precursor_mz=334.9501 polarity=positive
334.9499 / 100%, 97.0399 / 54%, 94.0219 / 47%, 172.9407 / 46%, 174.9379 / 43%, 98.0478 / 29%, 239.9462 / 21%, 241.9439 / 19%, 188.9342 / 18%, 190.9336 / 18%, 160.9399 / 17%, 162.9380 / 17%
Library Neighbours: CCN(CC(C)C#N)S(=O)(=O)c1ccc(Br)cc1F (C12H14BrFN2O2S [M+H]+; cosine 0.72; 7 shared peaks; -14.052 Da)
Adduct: [M+H]+
Neutral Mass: 333.9423
Formula: C10H8BrFN2O3S
Fragments: 172.9407 C6H3BrF+; 97.0399 C4H5N2O+; 94.0219 C6H3F+
Smiles: c1ccc(F)c(S(=O)(=O)Nc2cc(C)on2)c1Br
Instrument: Bruker timsTOF Pro 2
Collision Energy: 20/40/60 eV combined
Ccs: 155.7
